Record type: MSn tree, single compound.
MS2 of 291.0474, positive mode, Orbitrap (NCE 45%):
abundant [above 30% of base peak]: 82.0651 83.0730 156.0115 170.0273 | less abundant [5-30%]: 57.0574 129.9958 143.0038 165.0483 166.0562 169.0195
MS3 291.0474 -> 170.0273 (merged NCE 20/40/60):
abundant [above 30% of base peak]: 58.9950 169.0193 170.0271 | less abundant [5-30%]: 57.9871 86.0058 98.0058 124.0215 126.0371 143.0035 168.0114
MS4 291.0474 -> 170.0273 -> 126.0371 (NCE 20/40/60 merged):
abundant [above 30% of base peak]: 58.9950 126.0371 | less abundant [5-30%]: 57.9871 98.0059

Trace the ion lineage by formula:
C10H15N2O4S2+ -(C3H7NO2S)-> C7H8NO2S+ -(CO2)-> C6H8NS+
{"adduct": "[M+H]+", "formula": "C10H14N2O4S2", "smiles": "CS(=O)(=O)N1CCC(c2ncc(C(=O)O)s2)CC1", "name": "2-(1-methanesulfonylpiperidin-4-yl)-1,3-thiazole-5-carboxylic acid"}
